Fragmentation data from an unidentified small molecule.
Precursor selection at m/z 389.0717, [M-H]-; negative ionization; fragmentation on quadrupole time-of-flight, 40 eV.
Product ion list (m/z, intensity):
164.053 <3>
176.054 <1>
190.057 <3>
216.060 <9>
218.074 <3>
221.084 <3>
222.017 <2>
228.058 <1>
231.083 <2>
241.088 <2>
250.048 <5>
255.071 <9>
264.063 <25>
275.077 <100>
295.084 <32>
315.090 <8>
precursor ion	C15H16F3N4OS2-
formula	C15H17F3N4OS2
groups	amide; aniline nitrogen; thioether; thiophene; pyrimidine; trifluoromethyl
smiles	c12c(N)nc(SCC(=O)NCC(F)(F)F)nc1sc1c2CCC(C)C1
